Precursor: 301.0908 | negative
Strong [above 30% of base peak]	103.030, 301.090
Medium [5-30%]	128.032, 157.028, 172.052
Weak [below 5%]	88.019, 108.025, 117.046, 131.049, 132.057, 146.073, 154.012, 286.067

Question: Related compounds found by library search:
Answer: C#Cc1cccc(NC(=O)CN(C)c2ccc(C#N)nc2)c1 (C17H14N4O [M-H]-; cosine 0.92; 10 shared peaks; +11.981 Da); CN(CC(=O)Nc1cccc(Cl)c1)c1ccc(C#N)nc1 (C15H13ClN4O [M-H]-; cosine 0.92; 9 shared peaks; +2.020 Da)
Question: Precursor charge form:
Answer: [M-H]-
Question: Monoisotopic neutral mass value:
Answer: 302.0979
Question: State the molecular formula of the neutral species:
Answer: C15H12F2N4O
Question: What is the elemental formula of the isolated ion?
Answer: C15H11F2N4O-
Question: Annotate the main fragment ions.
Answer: 172.052 C9H6N3O-, 157.028 C8H3N3O-, 154.012 C7H2F2NO-, 128.032 C6H4F2N-, 103.030 C6H3N2-
Question: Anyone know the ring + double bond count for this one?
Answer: 11
Question: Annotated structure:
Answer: CN(CC(=O)Nc1cc(F)cc(F)c1)c1ccc(C#N)nc1
Question: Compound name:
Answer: 2-[(6-cyanopyridin-3-yl)(methyl)amino]-N-(3,5-difluorophenyl)acetamide
Question: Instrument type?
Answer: Bruker timsTOF Pro 2
Question: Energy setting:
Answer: 20/40/60 eV combined
Question: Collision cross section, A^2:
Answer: 178.7
